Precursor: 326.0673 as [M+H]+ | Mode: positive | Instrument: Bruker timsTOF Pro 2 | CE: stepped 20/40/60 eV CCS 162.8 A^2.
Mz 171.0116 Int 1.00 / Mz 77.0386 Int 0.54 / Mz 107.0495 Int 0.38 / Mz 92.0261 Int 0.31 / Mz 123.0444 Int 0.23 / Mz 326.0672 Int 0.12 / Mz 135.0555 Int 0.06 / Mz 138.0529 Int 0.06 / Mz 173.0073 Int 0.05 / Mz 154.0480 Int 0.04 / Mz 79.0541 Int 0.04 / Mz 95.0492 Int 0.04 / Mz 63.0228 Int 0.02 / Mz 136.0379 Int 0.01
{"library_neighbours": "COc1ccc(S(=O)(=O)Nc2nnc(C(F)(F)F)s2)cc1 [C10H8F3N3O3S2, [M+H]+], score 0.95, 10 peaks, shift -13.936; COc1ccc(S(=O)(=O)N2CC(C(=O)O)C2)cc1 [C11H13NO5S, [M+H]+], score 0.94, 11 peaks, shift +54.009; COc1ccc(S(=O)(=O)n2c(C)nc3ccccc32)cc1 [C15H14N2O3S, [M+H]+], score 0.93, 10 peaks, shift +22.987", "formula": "C12H14F3NO4S", "precursor_ion": "C12H15F3NO4S+", "fragments": "171.0116 C7H7O3S+; 154.0480 C5H7F3NO+; 138.0529 C5H7F3N+; 107.0495 C7H7O+; 95.0492 C6H7O+; 92.0261 C6H4O+; 79.0541 C6H7+; 77.0386 C6H5+", "groups": "alcohol, methoxy, sulfonamide, benzene ring, pyrrolidine, trifluoromethyl", "smiles": "COc1ccc(S(=O)(=O)N2CCC(O)(C(F)(F)F)C2)cc1"}
